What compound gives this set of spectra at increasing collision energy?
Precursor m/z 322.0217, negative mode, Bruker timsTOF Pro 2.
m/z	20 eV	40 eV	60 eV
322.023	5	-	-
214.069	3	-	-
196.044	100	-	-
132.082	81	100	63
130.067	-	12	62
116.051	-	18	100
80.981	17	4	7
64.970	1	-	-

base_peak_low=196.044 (C9H10NO2S-); base_peak_high=116.051 (C8H6N-)
1. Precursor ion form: [M-H]-
2. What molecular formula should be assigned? C14H13NO4S2
3. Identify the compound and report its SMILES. CC1Cc2ccccc2N1S(=O)(=O)c1cc(C(=O)O)cs1
